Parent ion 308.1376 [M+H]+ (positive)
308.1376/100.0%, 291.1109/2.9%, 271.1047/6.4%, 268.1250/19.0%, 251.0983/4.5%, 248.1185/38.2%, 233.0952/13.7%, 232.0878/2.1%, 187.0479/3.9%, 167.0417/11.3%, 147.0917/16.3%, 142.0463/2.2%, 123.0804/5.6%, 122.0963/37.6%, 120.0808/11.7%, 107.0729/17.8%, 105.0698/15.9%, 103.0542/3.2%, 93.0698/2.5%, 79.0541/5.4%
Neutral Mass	307.1296
Formula	C16H16F3N3
Fragments	268.1250 C16H15FN3+; 248.1185 C16H14N3+; 122.0963 C8H12N+
Name	1A-116
Smiles	Cc1cc(C)cc(NC(N)=Nc2ccccc2C(F)(F)F)c1
Instrument	Orbitrap ID-X
Collision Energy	merged NCE 20/45/60
